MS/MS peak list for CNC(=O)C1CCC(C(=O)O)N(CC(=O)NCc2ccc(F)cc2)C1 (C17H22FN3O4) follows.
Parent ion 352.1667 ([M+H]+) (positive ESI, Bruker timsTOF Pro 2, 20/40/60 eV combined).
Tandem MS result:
[82.0658,3][C5H8N+] [94.0657,20][C6H8N+]
[96.0813,16][C6H10N+] [109.0452,67][C7H6F+]
[110.0590,31][C6H8NO+] [112.0762,13][C6H10NO+]
[122.0605,31][C7H8NO+] [124.0762,6][C7H10NO+]
[140.0710,9][C7H10NO2+] [153.1026,52][C8H13N2O+]
[168.0660,6][C8H10NO3+] [195.0933,7][C10H12FN2O+]
[199.1082,49][C9H15N2O3+] [293.1300,6][C15H18FN2O3+]
[306.1617,100][C16H21FN3O2+] [352.1670,82][C17H23FN3O4+]
CCS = 185.4
